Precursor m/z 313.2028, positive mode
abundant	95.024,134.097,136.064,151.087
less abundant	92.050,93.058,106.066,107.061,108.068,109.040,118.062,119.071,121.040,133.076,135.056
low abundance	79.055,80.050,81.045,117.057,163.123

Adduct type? [M+H]+
What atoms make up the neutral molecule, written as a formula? C18H24N4O
What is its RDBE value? 9
What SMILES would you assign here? CC(C)(C)c1n[nH]cc1C(=O)N1CCCC(c2ccccn2)C1
Instrument: Bruker timsTOF Pro 2
Which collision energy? 60 eV
Collision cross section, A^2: 173.6
